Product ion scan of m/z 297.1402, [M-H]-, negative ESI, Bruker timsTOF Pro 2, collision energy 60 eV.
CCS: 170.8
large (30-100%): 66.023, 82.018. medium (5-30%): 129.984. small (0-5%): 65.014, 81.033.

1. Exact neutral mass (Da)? 298.1463
2. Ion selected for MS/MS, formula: C13H21N4O2S-
3. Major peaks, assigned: 129.984 C3H2N2O2S-, 66.023 C3H2N2-, 65.014 C3HN2-
4. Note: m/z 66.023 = C3H2N2-
5. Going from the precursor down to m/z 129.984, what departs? C10H19N2
6. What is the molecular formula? C13H22N4O2S
7. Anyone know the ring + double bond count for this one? 5
8. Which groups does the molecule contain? tertiary amine, sulfonamide, piperazine, imidazole
9. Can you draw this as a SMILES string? CC1CN(S(=O)(=O)c2ncc[nH]2)CCN1C1CCCC1
